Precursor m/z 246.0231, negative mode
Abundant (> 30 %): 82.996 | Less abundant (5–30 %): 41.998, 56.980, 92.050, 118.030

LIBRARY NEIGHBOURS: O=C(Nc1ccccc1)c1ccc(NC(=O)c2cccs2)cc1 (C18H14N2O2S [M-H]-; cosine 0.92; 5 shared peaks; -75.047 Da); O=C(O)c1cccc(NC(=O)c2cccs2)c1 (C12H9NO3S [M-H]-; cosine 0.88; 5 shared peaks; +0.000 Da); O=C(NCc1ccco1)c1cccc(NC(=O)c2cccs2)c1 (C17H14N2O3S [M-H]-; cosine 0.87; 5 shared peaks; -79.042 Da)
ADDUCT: [M-H]-
CANDIDATE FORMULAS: C12H9NO3S (+0.3 ppm), C6H15Cl2N3OS (-3.7 ppm), C9H10FNO4S (-4.4 ppm), C6H10N5O2PS (+4.4 ppm); 13 CHNOPSFCl formulas within 5 ppm
FORMULA: C12H9NO3S
FRAGMENTS: 118.030 C7H4NO-; 92.050 C6H6N-; 82.996 C4H3S-; 41.998 CNO-
GROUPS: carboxylic acid; amide; benzene ring; thiophene
SMILES: O=C(O)c1ccc(NC(=O)c2cccs2)cc1
INSTRUMENT: Orbitrap ID-X
COLLISION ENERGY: NCE 60
